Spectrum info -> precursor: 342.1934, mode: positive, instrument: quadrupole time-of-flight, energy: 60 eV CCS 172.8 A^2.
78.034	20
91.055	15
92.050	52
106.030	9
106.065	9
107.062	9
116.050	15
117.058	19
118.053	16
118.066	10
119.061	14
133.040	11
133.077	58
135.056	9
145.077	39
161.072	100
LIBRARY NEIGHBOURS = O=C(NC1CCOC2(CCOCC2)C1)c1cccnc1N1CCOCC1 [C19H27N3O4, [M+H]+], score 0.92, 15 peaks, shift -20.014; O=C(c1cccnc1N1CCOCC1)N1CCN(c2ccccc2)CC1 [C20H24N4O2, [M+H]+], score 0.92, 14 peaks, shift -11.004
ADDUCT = [M+NH4]+
FORMULA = C18H20N4O2
PRECURSOR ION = C18H24N5O2+
SMILES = C(C#N)CN(Cc1ccccn1)C(=O)c1ccc(OC(C)C)nc1
